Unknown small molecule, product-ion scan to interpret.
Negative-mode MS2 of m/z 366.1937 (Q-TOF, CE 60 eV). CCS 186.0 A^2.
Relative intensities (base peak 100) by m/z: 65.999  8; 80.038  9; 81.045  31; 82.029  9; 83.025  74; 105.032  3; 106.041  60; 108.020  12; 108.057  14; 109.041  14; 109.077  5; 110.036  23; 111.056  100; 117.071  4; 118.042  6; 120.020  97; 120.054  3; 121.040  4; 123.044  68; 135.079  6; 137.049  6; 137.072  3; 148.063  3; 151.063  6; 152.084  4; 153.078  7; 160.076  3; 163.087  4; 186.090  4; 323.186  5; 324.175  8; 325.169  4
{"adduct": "[M-H]-", "precursor_ion": "C20H24N5O2-", "fragments": "120.020 C5H2N3O-; 111.056 C5H7N2O-; 110.036 C4H4N3O-; 106.041 C5H4N3-; 81.045 C4H5N2-", "formula": "C20H25N5O2", "smiles": "CN(Cc1cc(=O)[nH]c(N)n1)C1CCN(C(=O)c2cccc3c2CCC3)C1"}
